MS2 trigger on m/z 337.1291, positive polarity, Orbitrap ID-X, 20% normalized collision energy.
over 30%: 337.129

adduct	[M+H]+
candidate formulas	C18H16N4O3 (-1.2 ppm), C13H19F3N4OS (-4.0 ppm), C11H22F2O9 (-4.1 ppm); 35 CHNOPSFCl formulas within 5 ppm
formula	C18H16N4O3
